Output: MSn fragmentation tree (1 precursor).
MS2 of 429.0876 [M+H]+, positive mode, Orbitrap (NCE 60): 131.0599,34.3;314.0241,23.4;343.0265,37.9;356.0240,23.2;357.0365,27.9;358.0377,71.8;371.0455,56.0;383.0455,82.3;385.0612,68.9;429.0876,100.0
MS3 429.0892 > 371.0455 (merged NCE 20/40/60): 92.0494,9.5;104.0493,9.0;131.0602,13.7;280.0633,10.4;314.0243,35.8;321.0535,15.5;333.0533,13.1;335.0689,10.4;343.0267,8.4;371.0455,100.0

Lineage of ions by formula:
C21H19Cl2N4O2+ -(C3H6O)-> C18H13Cl2N4O+
{"formula": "C21H18Cl2N4O2", "smiles": "Cn1c(=O)c(-c2nc3ccc(N4CCOCC4)cc3[nH]2)c(Cl)c2cc(Cl)ccc21"}
